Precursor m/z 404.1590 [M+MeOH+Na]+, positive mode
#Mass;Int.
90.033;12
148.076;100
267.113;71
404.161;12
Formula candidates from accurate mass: C18H24NO4P (-2.1 ppm), C19H24ClNO3 (-2.6 ppm), C20H19N3O3 (+2.6 ppm), C10H25F2N5O2S2 (+5.1 ppm); 64 CHNOPSFCl formulas within 10 ppm
Which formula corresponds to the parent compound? C20H19N3O3
Precursor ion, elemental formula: C21H23N3NaO4+
Determine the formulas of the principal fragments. 267.113 C16H15N2O2+; 148.076 C9H10NO+; 90.033 C6H4N+
Structure, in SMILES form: C#Cc1cccc(N(CC(=O)NC)Cc2nc(-c3ccco3)oc2C)c1
Identity: 2-[(3-ethynylphenyl)({[2-(furan-2-yl)-5-methyl-1,3-oxazol-4-yl]methyl})amino]-N-methylacetamide
MS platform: Bruker timsTOF Pro 2
Energy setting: stepped 20/40/60 eV
Collision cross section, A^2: 202.7
